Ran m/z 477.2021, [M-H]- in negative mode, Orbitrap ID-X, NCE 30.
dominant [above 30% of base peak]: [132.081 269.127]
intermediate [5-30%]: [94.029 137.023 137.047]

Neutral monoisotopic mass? 478.2104. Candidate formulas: C27H30N2O6 (-2.1 ppm), C19H31FN4O9 (+3.9 ppm), C22H33F3N2O4S (-4.1 ppm); 121 CHNOPSFCl formulas within 5 ppm. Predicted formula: C27H30N2O6. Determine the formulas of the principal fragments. 137.047 C7H7NO2-; 137.023 C7H5O3-; 132.081 C9H10N-; 94.029 C5H4NO-. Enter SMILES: COc1ccc(CCNC(=O)COc2coc(CN3c4ccccc4CC3C)cc2=O)cc1OC.
